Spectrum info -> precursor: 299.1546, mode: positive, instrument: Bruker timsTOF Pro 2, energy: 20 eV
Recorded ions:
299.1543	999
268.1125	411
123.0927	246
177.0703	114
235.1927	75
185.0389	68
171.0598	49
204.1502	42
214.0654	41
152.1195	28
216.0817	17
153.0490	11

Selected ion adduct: [M+H]+. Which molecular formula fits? C13H22N4O2S. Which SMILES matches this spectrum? CNCC1CCCN1S(=O)(=O)c1cn2c(n1)CCCC2.
